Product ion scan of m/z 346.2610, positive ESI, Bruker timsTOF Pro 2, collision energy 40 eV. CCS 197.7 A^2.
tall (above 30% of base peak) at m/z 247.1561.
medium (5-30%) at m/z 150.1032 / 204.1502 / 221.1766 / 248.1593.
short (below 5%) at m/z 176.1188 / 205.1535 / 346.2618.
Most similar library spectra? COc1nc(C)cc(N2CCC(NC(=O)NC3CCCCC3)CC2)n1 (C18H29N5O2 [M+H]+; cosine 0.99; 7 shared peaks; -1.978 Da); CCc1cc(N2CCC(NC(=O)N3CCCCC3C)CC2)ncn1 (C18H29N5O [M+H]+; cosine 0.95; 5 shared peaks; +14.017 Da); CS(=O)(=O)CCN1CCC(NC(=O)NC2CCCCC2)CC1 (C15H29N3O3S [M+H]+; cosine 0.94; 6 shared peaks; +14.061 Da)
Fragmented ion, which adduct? [M+H]+
Which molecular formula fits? C19H31N5O
Which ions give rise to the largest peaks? 247.1561 C13H19N4O+; 204.1502 C12H18N3+; 150.1032 C8H12N3+
Functional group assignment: urea; piperidine; pyrimidine
Report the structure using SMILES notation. CC(C)c1nccc(N2CCC(NC(=O)NC3CCCCC3)CC2)n1
Which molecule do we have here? 1-cyclohexyl-3-{1-[2-(propan-2-yl)pyrimidin-4-yl]piperidin-4-yl}urea
